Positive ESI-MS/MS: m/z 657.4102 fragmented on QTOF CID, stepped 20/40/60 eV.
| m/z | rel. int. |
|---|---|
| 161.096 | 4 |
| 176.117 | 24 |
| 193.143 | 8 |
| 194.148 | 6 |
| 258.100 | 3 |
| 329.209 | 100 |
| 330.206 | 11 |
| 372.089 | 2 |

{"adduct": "[2M+H]+", "formula": "C17H24N6O", "precursor_ion": "C34H49N12O2+", "smiles": "Cc1c(CC(=O)N2CCCC2c2ccc(N(C)C)nn2)cnn1C"}
